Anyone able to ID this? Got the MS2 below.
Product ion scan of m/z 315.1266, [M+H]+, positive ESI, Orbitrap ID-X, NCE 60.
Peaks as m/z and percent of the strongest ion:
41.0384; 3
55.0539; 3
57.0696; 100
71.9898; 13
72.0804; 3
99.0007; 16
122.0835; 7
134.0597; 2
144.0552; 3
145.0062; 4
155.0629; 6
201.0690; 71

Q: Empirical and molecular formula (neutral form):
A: C16H18N4OS
Q: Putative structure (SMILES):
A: CC(C)CNc1nc(C(=O)Nc2cccc3[nH]ccc23)cs1
